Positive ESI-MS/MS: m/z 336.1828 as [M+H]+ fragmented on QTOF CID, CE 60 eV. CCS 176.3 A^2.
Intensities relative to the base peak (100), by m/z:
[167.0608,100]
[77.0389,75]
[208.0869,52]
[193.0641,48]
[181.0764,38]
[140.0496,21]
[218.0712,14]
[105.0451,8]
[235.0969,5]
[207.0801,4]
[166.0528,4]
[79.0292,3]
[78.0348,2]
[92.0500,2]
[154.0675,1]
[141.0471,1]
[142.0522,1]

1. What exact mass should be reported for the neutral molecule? 335.1746
2. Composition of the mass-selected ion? C19H22N5O+
3. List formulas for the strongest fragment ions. 218.0712 C14H8N3+; 208.0869 C13H10N3+; 77.0389 C6H5+
4. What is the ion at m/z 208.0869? C13H10N3+
5. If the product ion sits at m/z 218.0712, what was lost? C5H14N2O
6. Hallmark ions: 77.0389 = phenyl
7. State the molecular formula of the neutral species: C19H21N5O
8. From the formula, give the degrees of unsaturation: 12
9. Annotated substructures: amide; secondary amine; benzene ring; pyridine; piperazine; pyrazole
10. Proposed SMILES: Cc1nn(-c2ccccc2)c2nc(C(=O)N3CCNC(C)C3)ccc12
